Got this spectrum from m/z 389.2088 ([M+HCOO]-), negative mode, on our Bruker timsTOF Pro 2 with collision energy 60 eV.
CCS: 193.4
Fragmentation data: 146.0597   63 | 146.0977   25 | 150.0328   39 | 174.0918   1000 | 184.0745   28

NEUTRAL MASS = 344.2100
CANDIDATE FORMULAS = C13H28N8OS (-0.2 ppm), C15H31F3N2OS (-0.9 ppm), C20H28N2O3 (+1.8 ppm), C14H30F2N2O5 (-4.9 ppm), C15H28F4N2O2 (+5.5 ppm); 27 CHNOPSFCl formulas within 10 ppm
FORMULA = C20H28N2O3
FRAGMENTS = 174.0918 C11H12NO-, 146.0597 C9H8NO-
SMILES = CC1(C)CCCC1(O)CNC(=O)Cc1cccc(N2CCCC2=O)c1
